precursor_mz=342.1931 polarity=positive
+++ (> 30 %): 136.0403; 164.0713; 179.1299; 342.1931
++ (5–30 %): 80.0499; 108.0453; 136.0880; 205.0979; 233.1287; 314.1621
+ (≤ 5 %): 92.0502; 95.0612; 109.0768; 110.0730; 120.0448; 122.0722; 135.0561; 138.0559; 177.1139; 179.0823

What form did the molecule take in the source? [M+H]+. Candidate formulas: C18H23N5O2 (+1.9 ppm), C18H31NOS2 (+3.3 ppm), C16H33Cl2NO2 (-8.8 ppm); 33 CHNOPSFCl formulas within 10 ppm. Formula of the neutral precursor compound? C18H23N5O2. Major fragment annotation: 205.0979 C11H13N2O2+; 179.1299 C9H15N4+; 164.0713 C9H10NO2+; 136.0403 C7H6NO2+; 108.0453 C6H6NO+. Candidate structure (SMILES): CCOc1nc(C)ccc1C(=O)N1CCN(c2ccnc(C)n2)CC1. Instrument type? Bruker timsTOF Pro 2. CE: stepped 20/40/60 eV. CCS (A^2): 190.4.
